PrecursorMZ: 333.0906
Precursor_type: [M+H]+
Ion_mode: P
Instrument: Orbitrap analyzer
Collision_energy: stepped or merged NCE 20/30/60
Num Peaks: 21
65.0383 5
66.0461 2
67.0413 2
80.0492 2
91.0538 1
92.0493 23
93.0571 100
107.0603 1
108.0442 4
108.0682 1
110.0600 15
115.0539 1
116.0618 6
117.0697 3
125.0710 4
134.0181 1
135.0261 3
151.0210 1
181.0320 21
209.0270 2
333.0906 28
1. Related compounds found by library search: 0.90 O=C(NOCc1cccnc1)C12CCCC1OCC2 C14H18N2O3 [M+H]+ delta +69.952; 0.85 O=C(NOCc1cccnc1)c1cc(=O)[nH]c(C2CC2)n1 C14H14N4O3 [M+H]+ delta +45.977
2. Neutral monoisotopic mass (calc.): 332.0831
3. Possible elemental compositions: C16H16N2O4S (+0.7 ppm), C9H10F6N6O (+3.9 ppm), C17H17FN2S2 (+4.8 ppm), C12H15F2N4O3P (-5.0 ppm); 47 CHNOPSFCl formulas within 5 ppm
4. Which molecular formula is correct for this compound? C16H16N2O4S
5. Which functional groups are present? amide; sulfone; benzene ring; pyridine
6. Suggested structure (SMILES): O=C(NOCc1cccnc1)C1CCS(=O)(=O)c2ccccc21
